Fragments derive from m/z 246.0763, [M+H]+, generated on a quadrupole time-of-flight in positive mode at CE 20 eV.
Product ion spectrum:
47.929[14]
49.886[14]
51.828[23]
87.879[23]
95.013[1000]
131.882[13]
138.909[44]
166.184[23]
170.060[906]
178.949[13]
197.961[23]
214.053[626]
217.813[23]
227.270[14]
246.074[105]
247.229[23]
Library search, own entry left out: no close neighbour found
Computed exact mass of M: 245.0688
Which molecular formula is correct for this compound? C13H11NO4
Calc. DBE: 9
Which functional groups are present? ester; amide; methoxy; benzene ring; furan
Structure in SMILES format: COC(=O)c1ccc(NC(=O)c2ccoc2)cc1
Best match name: methyl 4-(furan-3-amido)benzoate
